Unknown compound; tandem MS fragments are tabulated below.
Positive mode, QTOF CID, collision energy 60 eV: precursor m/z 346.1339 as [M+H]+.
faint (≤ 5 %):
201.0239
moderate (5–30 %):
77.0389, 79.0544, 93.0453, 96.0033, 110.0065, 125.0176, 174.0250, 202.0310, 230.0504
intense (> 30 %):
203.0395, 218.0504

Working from [M+H]+: M = 346.1339 - 1.0073 = 345.1266 Da.
Entry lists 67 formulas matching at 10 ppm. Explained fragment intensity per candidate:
C16H19N5O2S +2.0 ppm, 100%
C14H24N3O3PS -2.8 ppm, 82%
C15H21ClFN3O3 +3.1 ppm, 88%
C14H21FN3O4P +3.6 ppm, 82%
C13H17F2N5O4 +5.1 ppm, 82%
Preferred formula C16H19N5O2S -- +2.0 ppm, RDBE 10, strongest fragment support.
Working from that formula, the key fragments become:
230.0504 C10H8N5S+, loss of C6H12O2
218.0504 C9H8N5S+, loss of C7H12O2
203.0395 C9H7N4S+, loss of C7H13NO2
79.0544 C6H7+, loss of C10H13N5O2S
77.0389 C6H5+, loss of C10H15N5O2S
Possible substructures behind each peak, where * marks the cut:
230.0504 *CNc1ccc2nnc(-c3ccsc3)n2n1
218.0504 *Nc1ccc2nnc(-c3ccsc3)n2n1
203.0395 *c1ccc2nnc(-c3ccsc3)n2n1
The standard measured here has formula C16H19N5O2S and structure OCCC1(CNc2ccc3nnc(-c4ccsc4)n3n2)CCOC1.
